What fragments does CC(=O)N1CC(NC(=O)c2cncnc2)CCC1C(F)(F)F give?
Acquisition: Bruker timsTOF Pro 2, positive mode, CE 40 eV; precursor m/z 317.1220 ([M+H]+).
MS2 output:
# over 30%
152.069
# 5 to 30%
98.022 107.024
# up to 5%
105.052 112.056 124.052 132.063 275.111
CCS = 166.4
